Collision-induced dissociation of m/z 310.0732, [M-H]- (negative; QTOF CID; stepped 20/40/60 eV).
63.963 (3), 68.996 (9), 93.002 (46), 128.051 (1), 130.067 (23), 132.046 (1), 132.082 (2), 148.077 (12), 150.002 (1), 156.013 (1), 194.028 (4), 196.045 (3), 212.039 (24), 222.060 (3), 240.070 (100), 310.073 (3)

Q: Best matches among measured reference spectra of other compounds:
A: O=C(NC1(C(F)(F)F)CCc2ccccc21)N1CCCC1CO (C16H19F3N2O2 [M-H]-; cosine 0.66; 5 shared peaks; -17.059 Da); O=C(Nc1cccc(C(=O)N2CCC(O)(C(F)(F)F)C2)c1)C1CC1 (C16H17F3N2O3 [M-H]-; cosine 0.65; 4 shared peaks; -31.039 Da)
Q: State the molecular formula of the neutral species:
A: C12H16F3NO3S
Q: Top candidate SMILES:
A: O=S(=O)(CC)c1ccccc1NCC(C)(O)C(F)(F)F
